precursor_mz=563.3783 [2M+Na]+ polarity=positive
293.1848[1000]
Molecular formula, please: C14H26N2O3
What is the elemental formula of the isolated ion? C28H52N4NaO6+
MS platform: Bruker timsTOF Pro 2
CE: 20 eV
Collision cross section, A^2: 236.9
